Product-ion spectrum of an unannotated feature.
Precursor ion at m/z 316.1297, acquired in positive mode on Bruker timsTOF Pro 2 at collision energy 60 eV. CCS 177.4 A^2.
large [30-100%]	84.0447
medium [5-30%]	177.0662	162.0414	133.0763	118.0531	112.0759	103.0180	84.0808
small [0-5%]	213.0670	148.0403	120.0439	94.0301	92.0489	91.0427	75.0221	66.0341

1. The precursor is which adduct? [M+H]+
2. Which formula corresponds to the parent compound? C16H17N3O4
3. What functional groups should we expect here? amide, lactam, imide, benzene ring
4. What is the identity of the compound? 1-ethyl-N-(2-methyl-1,3-dioxo-2,3-dihydro-1H-isoindol-4-yl)-5-oxopyrrolidine-3-carboxamide
5. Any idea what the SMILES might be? CCN1CC(C(=O)Nc2cccc3c2C(=O)N(C)C3=O)CC1=O
